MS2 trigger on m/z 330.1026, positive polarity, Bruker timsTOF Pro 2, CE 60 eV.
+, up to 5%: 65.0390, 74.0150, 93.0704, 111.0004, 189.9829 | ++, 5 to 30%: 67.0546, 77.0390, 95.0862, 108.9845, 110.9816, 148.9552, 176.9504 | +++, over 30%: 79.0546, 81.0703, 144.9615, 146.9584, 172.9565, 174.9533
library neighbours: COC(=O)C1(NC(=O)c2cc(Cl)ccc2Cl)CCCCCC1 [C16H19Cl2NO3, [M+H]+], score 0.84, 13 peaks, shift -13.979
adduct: [M+H]+
neutral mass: 329.0949
formula: C16H21Cl2NO2
precursor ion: C16H22Cl2NO2+
diagnostic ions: 77.0390 = phenyl
groups: amide, alcohol, benzene ring, aryl chloride
smiles: O=C(NC(CCO)C1CCCCC1)c1ccc(Cl)cc1Cl
